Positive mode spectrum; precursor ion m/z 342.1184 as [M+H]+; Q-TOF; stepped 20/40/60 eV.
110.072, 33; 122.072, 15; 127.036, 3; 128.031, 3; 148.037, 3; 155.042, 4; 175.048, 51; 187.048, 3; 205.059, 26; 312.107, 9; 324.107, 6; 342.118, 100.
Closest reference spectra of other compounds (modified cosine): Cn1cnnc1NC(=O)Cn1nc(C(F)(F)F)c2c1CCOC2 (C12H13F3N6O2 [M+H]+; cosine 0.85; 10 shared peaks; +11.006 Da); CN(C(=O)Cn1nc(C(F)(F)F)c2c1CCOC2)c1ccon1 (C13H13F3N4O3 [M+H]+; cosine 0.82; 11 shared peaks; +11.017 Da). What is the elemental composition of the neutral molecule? C14H14F3N5O2. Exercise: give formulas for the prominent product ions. 205.059 C8H8F3N2O+, 175.048 C7H6F3N2+, 110.072 C5H8N3+. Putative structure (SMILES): O=C(Cn1nc(C(F)(F)F)c2c1CCOC2)N1CCn2nccc21.
